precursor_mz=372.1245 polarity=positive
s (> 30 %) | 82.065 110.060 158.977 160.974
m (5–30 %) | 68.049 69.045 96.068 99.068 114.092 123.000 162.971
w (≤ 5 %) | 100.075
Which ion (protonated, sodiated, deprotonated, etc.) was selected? [M+H]+. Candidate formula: C17H23Cl2N3O2. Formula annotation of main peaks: 158.977 C7H5Cl2+; 110.060 C6H8NO+; 82.065 C5H8N+; 69.045 C3H5N2+; 68.049 C4H6N+. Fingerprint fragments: 100.075 = methylene-morpholinium. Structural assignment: C1(=O)CC(NCc2cccc(Cl)c2Cl)CN1CCN1CCOCC1. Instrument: Bruker timsTOF Pro 2. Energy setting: 60 eV. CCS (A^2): 179.5.
